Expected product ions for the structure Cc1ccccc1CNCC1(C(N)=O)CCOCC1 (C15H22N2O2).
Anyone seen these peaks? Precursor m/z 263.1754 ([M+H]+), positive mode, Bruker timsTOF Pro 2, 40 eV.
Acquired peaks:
m/z (Th) | Relative intensity [%]
105.070 | 100
103.055 | 5
79.055 | 6
77.040 | 6
